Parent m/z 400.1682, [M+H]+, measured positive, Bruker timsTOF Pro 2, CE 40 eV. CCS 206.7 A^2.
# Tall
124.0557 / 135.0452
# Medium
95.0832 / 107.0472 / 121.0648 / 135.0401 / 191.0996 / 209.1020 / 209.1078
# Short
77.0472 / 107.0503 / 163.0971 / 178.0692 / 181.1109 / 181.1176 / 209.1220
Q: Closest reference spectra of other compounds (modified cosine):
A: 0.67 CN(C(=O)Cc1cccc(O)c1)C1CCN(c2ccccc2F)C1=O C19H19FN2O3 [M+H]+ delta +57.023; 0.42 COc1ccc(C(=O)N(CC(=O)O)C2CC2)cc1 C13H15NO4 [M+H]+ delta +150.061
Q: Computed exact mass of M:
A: 399.1594
Q: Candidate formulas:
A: C17H28ClF2NO5 (-3.7 ppm), C21H22FN3O4 (+3.7 ppm), C20H28Cl2FN3 (-8.8 ppm); 113 CHNOPSFCl formulas within 10 ppm
Q: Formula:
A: C21H22FN3O4
Q: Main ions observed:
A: 191.0996 C11H12FN2+; 124.0557 C7H7FN+; 107.0472 C7H7O+
Q: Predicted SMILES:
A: c1cccc(N2CCC(N(C)C(=O)CNC(=O)c3cccc(OC)c3)C2=O)c1F
